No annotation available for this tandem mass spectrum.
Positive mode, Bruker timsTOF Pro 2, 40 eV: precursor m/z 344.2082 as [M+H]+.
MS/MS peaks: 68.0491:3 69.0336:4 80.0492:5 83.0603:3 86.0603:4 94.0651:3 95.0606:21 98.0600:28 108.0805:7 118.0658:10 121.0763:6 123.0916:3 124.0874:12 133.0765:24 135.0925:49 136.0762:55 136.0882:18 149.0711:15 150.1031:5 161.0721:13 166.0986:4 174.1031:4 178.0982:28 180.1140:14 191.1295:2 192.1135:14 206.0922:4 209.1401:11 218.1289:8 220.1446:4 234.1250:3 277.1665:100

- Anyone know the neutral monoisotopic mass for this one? 343.2008
- Give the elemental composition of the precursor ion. C18H26N5O2+
- Determine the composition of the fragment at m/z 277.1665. C14H21N4O2+
- what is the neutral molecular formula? C18H25N5O2
- Functional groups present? amide; pyrrolidine; pyrazole
- Suggested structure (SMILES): CNC(=O)C1CN(C(=O)CCCn2cccc2)CC1c1cnn(C)c1
